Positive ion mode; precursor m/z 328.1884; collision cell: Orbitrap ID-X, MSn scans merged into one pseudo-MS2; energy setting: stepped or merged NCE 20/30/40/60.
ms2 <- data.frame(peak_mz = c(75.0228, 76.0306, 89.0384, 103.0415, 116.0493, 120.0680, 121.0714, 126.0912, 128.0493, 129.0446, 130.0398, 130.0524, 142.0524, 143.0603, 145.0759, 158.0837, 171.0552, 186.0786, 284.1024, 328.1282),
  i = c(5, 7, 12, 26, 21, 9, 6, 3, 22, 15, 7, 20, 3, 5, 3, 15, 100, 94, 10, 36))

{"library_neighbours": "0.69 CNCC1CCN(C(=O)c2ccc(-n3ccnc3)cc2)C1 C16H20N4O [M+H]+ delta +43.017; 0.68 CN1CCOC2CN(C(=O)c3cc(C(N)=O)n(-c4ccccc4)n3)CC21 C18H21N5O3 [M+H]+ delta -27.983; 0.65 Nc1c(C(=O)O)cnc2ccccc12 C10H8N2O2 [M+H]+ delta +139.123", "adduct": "[M]+", "neutral_mass": "328.1899", "formula": "C18H24N4O2", "smiles": "CCn1cc(NC(=O)NCCCN2CCCC2=O)c2ccccc21"}
